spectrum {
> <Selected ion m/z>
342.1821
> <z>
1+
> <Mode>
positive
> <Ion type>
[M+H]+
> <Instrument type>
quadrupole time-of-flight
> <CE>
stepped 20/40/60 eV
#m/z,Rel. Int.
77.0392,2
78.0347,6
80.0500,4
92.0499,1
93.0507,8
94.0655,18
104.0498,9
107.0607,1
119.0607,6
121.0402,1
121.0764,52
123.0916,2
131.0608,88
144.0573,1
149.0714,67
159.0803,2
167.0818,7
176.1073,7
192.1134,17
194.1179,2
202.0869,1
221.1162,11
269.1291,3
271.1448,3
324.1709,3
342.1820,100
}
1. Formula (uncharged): C19H23N3O3
2. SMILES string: CCNc1cccnc1C(=O)N1CCOC(c2cccc(OC)c2)C1
3. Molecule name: N-ethyl-2-[2-(3-methoxyphenyl)morpholine-4-carbonyl]pyridin-3-amine
